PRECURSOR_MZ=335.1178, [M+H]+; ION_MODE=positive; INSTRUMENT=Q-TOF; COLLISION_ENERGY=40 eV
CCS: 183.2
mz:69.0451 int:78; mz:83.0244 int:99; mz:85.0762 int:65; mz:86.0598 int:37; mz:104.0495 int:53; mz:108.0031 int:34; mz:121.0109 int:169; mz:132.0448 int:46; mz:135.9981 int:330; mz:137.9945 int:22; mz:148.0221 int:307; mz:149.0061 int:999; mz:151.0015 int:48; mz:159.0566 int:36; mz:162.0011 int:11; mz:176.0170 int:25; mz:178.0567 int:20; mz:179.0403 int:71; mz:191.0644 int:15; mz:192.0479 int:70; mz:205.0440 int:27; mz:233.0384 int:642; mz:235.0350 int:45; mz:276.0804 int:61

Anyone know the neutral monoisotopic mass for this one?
334.1100
Q: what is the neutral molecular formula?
C15H18N4O3S
Annotation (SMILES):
CC(=O)NCCNC(=O)c1ccc(SCc2nc(C)no2)cc1
